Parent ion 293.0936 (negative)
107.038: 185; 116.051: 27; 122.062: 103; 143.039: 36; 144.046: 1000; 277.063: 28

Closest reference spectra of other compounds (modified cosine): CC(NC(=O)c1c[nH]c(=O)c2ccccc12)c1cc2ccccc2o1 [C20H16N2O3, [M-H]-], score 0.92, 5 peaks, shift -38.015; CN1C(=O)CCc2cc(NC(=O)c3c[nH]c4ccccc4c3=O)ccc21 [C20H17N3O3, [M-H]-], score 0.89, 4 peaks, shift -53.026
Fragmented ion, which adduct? [M-H]-
What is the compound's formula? C17H14N2O3
Which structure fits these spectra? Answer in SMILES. COc1cccc(NC(=O)c2c[nH]c(=O)c3ccccc23)c1
MS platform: Bruker timsTOF Pro 2
Collision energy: 40 eV
CCS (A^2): 173.0
